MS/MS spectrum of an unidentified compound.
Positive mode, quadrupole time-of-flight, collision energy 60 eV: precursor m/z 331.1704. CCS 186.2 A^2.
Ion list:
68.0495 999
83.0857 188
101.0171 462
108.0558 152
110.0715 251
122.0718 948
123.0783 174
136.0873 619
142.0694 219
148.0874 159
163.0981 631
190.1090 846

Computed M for [M+H]+: 331.1704 - 1.0073 = 330.1631
Candidates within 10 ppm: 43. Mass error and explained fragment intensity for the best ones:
C16H22N6S +1.4 ppm, 100%
C15H27ClN4S -4.2 ppm, 100%
C13H20F2N6O2 +4.7 ppm, 100%
Fragment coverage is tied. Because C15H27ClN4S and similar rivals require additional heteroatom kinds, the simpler C16H22N6S is chosen (+1.4 ppm; RDBE 9).
Breaking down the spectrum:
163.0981 C8H11N4+, loss of C8H12N2S
148.0874 C8H10N3+, loss of C8H13N3S
136.0873 C7H10N3+, loss of C9H13N3S
122.0718 C6H8N3+, loss of C10H15N3S
110.0715 C5H8N3+, loss of C11H15N3S
108.0558 C5H6N3+, loss of C11H17N3S
83.0857 C6H11+, loss of C10H12N6S
Result: 3-cyclohexyl-5-{3-cyclopropyl-5H,6H,7H,8H-[1,2,4]triazolo[4,3-a]pyrazin-7-yl}-1,2,4-thiadiazole | C16H22N6S | C1CCC(c2nsc(N3CCn4c(nnc4C4CC4)C3)n2)CC1
